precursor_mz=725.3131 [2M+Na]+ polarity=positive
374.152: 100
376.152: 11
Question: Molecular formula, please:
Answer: C17H25N3O3S
Question: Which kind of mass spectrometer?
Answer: Bruker timsTOF Pro 2
Question: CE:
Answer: 40 eV
Question: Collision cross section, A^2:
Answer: 261.1
